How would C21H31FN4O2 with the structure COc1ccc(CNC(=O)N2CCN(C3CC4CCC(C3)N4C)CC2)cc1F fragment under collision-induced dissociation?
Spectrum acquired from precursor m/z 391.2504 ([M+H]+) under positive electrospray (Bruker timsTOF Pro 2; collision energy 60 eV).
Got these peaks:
30-100%: 124.113
5-30%: 98.097; 83.073; 67.054; 82.065; 93.071; 95.086
0-5%: 96.081; 68.049; 91.055
Ion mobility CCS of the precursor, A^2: 182.4
